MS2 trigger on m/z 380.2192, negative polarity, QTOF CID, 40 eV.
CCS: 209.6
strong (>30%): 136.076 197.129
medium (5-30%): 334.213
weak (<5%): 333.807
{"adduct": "[M+HCOO]-", "fragments": "334.213 C18H28N3O3-; 197.129 C10H17N2O2-; 136.076 C8H10NO-", "formula": "C18H29N3O3", "groups": "lactam, urea", "smiles": "C(=O)(NC1CC(=O)N(C2CC2C)C1)NC1CCCC12CCOCC2"}
